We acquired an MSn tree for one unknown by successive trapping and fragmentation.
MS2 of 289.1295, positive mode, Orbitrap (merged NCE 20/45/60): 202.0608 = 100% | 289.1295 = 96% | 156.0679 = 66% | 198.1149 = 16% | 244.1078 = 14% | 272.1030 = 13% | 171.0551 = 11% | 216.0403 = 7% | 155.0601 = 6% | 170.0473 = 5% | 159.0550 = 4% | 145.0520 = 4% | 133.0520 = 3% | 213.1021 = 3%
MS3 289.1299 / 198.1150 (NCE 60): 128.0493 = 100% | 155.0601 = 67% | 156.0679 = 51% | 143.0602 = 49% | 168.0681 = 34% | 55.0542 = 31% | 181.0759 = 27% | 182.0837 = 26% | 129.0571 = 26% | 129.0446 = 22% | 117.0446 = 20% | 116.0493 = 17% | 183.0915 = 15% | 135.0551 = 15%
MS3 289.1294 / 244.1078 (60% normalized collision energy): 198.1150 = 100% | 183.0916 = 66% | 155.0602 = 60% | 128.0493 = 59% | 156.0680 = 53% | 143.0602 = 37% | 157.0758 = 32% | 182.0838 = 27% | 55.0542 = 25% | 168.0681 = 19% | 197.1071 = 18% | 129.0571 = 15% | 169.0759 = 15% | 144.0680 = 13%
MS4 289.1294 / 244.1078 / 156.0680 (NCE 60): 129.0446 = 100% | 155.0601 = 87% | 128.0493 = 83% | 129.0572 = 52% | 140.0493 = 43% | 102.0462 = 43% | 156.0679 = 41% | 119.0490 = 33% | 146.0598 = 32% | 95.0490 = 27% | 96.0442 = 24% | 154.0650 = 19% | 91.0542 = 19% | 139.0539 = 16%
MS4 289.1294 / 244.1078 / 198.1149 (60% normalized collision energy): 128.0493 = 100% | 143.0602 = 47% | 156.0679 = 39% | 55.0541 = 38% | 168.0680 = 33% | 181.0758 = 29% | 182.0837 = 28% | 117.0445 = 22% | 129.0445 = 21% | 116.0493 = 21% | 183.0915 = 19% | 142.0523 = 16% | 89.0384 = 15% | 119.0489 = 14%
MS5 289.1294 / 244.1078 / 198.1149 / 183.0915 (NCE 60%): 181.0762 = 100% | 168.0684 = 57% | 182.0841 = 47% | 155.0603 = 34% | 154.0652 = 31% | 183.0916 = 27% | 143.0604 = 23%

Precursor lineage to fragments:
C14H17N4O3+, minus CH3N2O3 gives C13H14N2+
C14H17N4O3+, minus CH3NO gives C13H14N3O2+, minus C3H6NO2 gives C10H8N2+
C14H17N4O3+, minus CH3NO gives C13H14N3O2+, minus NO2 gives C13H14N2+, minus CH3 gives C12H11N2+
Question: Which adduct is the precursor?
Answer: [M+H]+
Question: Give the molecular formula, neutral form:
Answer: C14H16N4O3
Question: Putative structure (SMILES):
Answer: CC(C)(CNc1ccnc2c([N+](=O)[O-])cccc12)C(N)=O
